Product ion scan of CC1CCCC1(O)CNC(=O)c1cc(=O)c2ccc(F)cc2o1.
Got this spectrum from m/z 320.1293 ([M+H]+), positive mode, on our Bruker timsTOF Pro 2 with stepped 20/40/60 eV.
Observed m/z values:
83.0300 2
95.0303 8
95.0866 21
107.0309 15
109.0455 17
123.0260 8
139.0205 9
164.0274 11
165.0356 41
177.0348 9
181.0318 10
192.0455 8
192.0551 2
193.0303 5
208.0409 37
220.0408 36
247.1154 3
274.1234 7
302.1192 23
320.1303 100
Collision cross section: 273.7
